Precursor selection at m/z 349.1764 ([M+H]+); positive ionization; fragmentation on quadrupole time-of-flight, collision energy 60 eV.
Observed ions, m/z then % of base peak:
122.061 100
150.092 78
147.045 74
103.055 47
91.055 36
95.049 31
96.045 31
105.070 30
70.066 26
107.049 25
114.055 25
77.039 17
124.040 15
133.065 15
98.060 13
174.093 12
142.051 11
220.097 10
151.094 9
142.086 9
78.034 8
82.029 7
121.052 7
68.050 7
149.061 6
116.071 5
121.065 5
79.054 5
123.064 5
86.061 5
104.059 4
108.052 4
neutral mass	348.1685
precursor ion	C18H25N2O5+
fragments	150.092 C9H12NO+, 147.045 C9H7O2+, 122.061 C7H8NO+, 103.055 C8H7+, 91.055 C7H7+
diagnostic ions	91.055 = benzyl/tropylium; 77.039 = phenyl; 70.066 = pyrrolinium (proline/pyrrolidine immonium)
formula	C18H24N2O5
rdbe	8
groups	carboxylic acid; amide; benzene ring; pyrrolidine
smiles	CCOc1ccccc1C(CC(=O)N1CCC(C(=O)O)C1)NC(C)=O
